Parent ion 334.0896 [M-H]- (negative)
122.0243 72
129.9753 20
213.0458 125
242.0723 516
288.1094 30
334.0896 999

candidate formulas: C12H21N3O4S2 (-1.4 ppm), C12H16ClF2N5O2 (+2.4 ppm), C10H22ClNO9 (-4.3 ppm); 40 CHNOPSFCl formulas within 5 ppm
formula: C12H21N3O4S2
smiles: CN=S(=O)(c1ccc(NS(=O)(=O)CCOC)cc1)N(C)C
instrument: Orbitrap ID-X
collision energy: NCE 20%
